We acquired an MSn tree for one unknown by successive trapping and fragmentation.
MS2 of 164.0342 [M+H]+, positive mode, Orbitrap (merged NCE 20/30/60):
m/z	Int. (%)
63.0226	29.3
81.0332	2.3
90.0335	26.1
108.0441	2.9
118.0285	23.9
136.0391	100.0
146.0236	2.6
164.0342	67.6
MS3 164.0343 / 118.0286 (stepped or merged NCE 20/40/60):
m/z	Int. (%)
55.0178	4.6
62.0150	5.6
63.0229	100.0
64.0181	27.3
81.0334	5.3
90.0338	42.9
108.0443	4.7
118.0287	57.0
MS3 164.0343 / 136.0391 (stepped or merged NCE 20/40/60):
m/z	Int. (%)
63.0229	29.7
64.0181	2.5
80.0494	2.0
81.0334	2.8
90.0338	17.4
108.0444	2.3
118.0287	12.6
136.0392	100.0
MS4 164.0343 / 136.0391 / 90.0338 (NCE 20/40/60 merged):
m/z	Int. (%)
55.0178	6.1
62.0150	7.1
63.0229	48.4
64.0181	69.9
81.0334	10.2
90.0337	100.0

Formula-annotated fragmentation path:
C8H6NO3+, minus CH2O2 gives C7H4NO+
C8H6NO3+, minus CO gives C7H6NO2+, minus CH2O2 gives C6H4N+
Question: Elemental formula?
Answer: C8H5NO3
Question: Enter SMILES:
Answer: O=C(O)c1nccc2occc12
Question: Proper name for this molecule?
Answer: furo[3,2-c]pyridine-4-carboxylic acid
